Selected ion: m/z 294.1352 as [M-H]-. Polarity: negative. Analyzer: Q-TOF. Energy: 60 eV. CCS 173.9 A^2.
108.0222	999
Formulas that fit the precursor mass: C11H17F4N5 (+1.6 ppm), C15H21NO5 (+1.7 ppm), C12H22FNO6 (-2.2 ppm), C10H22ClN5O3 (+4.6 ppm), C15H22ClN3O (-9.0 ppm); 19 CHNOPSFCl formulas within 10 ppm. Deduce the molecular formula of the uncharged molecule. C15H21NO5. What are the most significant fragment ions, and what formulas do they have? 108.0222 C6H4O2-. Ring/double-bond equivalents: 6. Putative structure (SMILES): COc1ccccc1OC(C)CNC(=O)C(C)CC(=O)O.
